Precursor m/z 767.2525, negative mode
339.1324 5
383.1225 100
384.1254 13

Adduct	[2M-H]-
Formula	C18H19F3N2O4
Smiles	O=C(O)C1CCCN(C(=O)c2cc(N3CCCC3=O)cc(C(F)(F)F)c2)C1
Instrument	Bruker timsTOF Pro 2
Collision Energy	40 eV
Ccs	258.6
